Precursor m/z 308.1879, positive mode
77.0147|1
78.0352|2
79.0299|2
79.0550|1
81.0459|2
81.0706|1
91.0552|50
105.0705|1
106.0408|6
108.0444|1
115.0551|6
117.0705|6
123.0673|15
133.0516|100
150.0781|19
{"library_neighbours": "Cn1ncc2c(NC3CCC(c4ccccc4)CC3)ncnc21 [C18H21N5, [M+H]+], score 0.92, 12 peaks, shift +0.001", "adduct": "[M+H]+", "candidate_formulas": "C15H22FN5O (-0.7 ppm), C18H21N5 (+3.0 ppm), C14H29NO4S (-3.6 ppm), C12H23F2N5O2 (-4.4 ppm); 15 CHNOPSFCl formulas within 10 ppm", "formula": "C18H21N5", "precursor_ion": "C18H22N5+", "smiles": "Cn1cc2c(NC3CCCC(c4ccccc4)C3)ncnc2n1", "instrument": "Bruker timsTOF Pro 2", "collision_energy": "60 eV", "ccs": "171.7"}
